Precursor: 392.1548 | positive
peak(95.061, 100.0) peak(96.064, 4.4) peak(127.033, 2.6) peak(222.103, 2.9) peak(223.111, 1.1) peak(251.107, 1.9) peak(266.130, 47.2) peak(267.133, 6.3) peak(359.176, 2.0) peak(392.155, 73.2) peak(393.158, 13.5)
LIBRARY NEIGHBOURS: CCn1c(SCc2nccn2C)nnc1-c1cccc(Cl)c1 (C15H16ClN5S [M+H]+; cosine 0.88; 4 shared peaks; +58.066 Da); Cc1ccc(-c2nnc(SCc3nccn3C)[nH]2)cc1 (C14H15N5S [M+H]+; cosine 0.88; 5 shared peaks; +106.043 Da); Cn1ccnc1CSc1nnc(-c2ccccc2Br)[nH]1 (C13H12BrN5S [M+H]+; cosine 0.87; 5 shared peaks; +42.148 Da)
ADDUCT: [M+H]+
NEUTRAL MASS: 391.1467
FORMULA: C21H21N5OS
GROUPS: methoxy; thioether; benzene ring; imidazole
NAME: 3-(4-methoxyphenyl)-5-{[(1-methyl-1H-imidazol-2-yl)methyl]sulfanyl}-4-(4-methylphenyl)-4H-1,2,4-triazole
SMILES: COc1ccc(-c2nnc(SCc3nccn3C)n2-c2ccc(C)cc2)cc1
INSTRUMENT: Bruker timsTOF Pro 2
COLLISION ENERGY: 20/40/60 eV combined
CCS: 199.3
